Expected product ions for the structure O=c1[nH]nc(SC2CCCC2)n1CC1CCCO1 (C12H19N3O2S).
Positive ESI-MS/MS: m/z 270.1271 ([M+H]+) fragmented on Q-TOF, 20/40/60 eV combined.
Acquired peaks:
30-100%: 118.0079	202.0654	270.1281 | 5-30%: 184.0547	186.0707 | 0-5%: 85.0659
CCS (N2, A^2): 161.8
